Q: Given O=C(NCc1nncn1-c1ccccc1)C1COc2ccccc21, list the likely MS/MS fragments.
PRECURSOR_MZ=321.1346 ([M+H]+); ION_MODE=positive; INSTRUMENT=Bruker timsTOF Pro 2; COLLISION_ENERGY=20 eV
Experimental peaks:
<mz>175.0987 321.1350 146.0718 158.0718 119.0498</mz>
<intensity>100 63 10 5 5</intensity>
<ion>"C9H11N4+" "C18H17N4O2+" "C8H8N3+" "C9H8N3+" "C8H7O+"</ion>
CCS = 172.9
